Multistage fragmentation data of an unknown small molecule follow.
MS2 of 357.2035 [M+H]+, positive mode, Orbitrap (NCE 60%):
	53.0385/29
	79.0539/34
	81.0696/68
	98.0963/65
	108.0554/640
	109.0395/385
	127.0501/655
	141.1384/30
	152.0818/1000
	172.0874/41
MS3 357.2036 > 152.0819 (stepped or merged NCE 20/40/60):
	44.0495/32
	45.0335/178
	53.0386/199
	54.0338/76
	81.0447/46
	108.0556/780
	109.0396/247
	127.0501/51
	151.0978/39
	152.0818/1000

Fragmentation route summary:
C18H25N6O2+ -(C11H15N3O)-> C7H10N3O+
1. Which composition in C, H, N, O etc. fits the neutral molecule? C18H24N6O2
2. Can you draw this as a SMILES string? Cc1cn[nH]c1C(=O)N1CCN(C(=O)c2[nH]ncc2C)C2CCCCC21
